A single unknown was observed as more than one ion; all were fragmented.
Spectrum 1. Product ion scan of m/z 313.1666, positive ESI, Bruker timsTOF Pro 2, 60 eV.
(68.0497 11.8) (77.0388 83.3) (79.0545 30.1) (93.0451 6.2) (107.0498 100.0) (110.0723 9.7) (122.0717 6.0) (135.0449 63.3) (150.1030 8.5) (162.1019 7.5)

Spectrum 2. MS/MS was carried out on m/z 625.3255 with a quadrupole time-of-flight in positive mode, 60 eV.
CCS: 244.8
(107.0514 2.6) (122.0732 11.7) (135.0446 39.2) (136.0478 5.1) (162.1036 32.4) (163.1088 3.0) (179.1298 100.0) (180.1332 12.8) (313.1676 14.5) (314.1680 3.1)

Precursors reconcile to 312.1593 from 313.1666 as [M+H]+, 312.1591 from 625.3255 as [2M+H]+.
Formula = C17H20N4O2
Fragments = from the [M+H]+ precursor, 135.0449 C8H7O2+, 110.0723 C5H8N3+, 107.0498 C7H7O+, 79.0545 C6H7+, 77.0388 C6H5+
Smiles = Cc1cc(O)ccc1C(=O)NCc1nnc(C2CC2)n1C1CC1
